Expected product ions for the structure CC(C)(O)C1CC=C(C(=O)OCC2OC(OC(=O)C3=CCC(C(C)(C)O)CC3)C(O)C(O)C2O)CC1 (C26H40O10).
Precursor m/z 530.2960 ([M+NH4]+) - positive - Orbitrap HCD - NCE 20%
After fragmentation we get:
mz|int|assignment
311.1493|100|C16H23O6+
167.1068|73|C10H15O2+
329.1596|71|C16H25O7+
149.0962|44|C10H13O+
293.1387|11|C16H21O5+
81.0698|9|C6H9+
121.1012|5|C9H13+
139.1118|4|C9H15O+
127.0389|3|C6H7O3+
145.0497|2|C6H9O4+
